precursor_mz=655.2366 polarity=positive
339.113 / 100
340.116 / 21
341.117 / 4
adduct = [2M+Na]+
formula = C17H17FN2O3
instrument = Bruker timsTOF Pro 2
collision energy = 20 eV
ccs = 249.8
